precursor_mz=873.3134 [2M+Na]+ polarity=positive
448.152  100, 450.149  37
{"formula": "C22H24ClN5O2", "instrument": "Bruker timsTOF Pro 2", "collision_energy": "20 eV", "ccs": "272.1"}
